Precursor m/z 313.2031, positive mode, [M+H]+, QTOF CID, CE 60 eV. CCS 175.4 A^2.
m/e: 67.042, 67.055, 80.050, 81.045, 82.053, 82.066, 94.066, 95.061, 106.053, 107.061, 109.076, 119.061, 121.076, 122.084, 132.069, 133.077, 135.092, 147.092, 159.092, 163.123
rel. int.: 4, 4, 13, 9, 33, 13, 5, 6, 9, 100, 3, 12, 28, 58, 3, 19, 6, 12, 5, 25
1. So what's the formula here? C18H24N4O
2. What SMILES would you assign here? CC1CC(C#N)(C(=O)N2CC(C)(C)C2c2nccn2C2CC2)C1
